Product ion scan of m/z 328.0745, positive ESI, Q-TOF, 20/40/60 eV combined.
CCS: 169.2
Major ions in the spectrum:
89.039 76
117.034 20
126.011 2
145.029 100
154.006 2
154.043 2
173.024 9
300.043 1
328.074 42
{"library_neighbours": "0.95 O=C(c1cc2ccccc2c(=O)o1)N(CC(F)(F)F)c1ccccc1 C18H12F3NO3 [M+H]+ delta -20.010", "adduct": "[M+H]+", "candidate_formulas": "C11H20Cl2N3O2P (+0.6 ppm), C10H14N7O2PS (+1.5 ppm), C18H14ClNO3 (+3.1 ppm); 78 CHNOPSFCl formulas within 10 ppm", "formula": "C18H14ClNO3", "fragments": "173.024 C10H5O3+, 145.029 C9H5O2+, 117.034 C8H5O+", "smiles": "c1cccc2c(=O)oc(C(=O)N(CC)c3ccccc3Cl)cc12", "name": "N-(2-chlorophenyl)-N-ethyl-1-oxo-1H-isochromene-3-carboxamide"}
